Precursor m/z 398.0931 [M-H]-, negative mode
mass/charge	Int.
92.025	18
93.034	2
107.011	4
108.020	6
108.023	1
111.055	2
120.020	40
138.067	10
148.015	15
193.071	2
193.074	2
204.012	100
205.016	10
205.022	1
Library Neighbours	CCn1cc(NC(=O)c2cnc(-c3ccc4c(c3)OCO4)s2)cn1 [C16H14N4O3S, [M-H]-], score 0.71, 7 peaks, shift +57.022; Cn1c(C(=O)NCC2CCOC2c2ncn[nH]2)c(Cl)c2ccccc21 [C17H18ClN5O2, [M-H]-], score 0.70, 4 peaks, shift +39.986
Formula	C18H17N5O4S
Smiles	N(C)(C)C(=O)Cn1cc(NC(=O)c2cnc(-c3ccc4c(c3)OCO4)s2)cn1
Instrument	Bruker timsTOF Pro 2
Collision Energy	40 eV
Ccs	204.9
